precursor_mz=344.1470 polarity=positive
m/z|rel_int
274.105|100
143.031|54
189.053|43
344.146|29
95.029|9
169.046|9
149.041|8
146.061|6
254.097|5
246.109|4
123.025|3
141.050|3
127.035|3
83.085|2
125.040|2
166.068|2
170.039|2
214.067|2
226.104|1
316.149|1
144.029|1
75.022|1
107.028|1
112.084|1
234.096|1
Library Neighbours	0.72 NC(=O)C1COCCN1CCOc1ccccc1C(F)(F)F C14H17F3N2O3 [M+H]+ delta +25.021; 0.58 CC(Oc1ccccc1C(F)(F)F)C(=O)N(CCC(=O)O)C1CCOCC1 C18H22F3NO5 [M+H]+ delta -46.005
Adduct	[M+H-CH3OH]+
Neutral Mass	375.1657
Formula	C18H24F3NO4
Fragments	274.105 C13H15F3NO2+, 189.053 C9H8F3O+, 169.046 C9H7F2O+, 146.061 C9H8NO+, 141.050 C8H7F2+
Name	methyl 2,2,3-trimethyl-3-{2-[2-(trifluoromethyl)phenoxy]propanamido}butanoate
Smiles	COC(=O)C(C)(C)C(C)(C)NC(=O)C(C)Oc1ccccc1C(F)(F)F
Instrument	Bruker timsTOF Pro 2
Collision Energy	20/40/60 eV combined
Ccs	168.8
